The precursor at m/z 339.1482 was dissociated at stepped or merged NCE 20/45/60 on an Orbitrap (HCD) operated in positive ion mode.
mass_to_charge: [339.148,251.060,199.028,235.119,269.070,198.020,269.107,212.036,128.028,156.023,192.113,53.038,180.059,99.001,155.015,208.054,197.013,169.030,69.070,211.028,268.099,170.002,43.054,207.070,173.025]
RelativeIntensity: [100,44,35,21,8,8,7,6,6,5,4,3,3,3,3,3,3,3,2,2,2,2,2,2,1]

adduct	[M+H]+
neutral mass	338.1413
precursor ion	C15H23N4O3S+
fragments	269.070 C10H13N4O3S+; 251.060 C10H11N4O2S+; 235.119 C11H15N4O2+; 199.028 C6H7N4O2S+; 198.020 C6H6N4O2S+
formula	C15H22N4O3S
rdbe	7
groups	ketone, thioether, imidazole, pyrimidine
smiles	CC(=O)C(C)Sc1nc2c(c(=O)[nH]c(=O)n2C)n1CCC(C)C
